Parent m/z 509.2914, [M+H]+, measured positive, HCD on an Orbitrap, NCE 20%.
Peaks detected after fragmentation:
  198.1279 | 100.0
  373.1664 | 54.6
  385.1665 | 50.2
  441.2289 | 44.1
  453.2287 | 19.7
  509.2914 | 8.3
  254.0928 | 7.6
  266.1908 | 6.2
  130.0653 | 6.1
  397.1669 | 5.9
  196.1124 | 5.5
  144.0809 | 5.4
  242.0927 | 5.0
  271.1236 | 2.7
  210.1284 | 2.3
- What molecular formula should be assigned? C32H36N4O2
- Compound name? Amauromine
- What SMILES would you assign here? C=CC(C)(C)C12CC3C(=O)N4C(CC5(C(C)(C)C=C)c6ccccc6NC45)C(=O)N3C1Nc1ccccc12
